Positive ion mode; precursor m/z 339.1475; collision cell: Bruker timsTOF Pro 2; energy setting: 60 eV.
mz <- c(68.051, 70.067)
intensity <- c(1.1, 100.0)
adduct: [M+H]+
neutral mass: 338.1397
formula: C17H23ClN2O3
smiles: CC(C)C(=O)N1CCCC1C(=O)NCCOc1ccc(Cl)cc1
